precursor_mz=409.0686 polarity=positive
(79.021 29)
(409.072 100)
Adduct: [M+Na]+. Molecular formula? C17H20Cl2N2O4. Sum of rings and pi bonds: 8. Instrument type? Orbitrap ID-X. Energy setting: NCE 20%.
